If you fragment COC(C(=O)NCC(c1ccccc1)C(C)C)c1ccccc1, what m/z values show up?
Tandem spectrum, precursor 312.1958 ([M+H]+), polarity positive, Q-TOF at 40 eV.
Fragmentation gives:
Product m/z,I(rel)
79.0547,38
91.0546,1000
105.0704,185
106.0659,235
120.0813,78
145.1013,27
162.1285,37
252.1751,31
